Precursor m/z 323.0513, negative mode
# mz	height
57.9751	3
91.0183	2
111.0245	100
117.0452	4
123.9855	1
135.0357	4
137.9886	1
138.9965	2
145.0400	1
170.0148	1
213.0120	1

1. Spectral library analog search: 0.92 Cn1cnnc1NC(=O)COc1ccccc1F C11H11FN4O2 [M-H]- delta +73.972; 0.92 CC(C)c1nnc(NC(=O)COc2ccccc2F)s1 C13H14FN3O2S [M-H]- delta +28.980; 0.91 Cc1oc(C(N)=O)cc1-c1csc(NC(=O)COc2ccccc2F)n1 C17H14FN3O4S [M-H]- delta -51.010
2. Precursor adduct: [M-H]-
3. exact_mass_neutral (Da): 324.0580
4. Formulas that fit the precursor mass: C14H13FN2O4S (+1.8 ppm), C8H17N6O2PS2 (-1.9 ppm), C10H12N8OS2 (+3.2 ppm); 47 CHNOPSFCl formulas within 5 ppm
5. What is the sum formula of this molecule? C14H13FN2O4S
6. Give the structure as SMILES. COC(=O)c1sc(NC(=O)COc2ccccc2F)nc1C
7. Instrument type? Orbitrap ID-X
8. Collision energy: NCE 60%
